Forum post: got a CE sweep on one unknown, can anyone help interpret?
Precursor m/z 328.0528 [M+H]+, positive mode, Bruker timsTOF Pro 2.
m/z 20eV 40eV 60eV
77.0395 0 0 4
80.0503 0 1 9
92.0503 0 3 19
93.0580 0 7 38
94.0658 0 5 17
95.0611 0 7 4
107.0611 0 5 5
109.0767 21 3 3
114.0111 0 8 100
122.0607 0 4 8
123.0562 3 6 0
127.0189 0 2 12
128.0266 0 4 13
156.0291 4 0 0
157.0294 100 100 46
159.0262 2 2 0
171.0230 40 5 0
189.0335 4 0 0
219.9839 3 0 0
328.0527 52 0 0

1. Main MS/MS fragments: 171.0230 C6H7N2O2S+, 128.0266 C6H7ClN+, 114.0111 C5H5ClN+, 109.0767 C6H9N2+, 94.0658 C6H8N+, 93.0580 C6H7N+, 92.0503 C6H6N+
2. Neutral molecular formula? C13H14ClN3O3S
3. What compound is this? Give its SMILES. COc1cc(NS(=O)(=O)c2cnc3n2CCC3)ccc1Cl
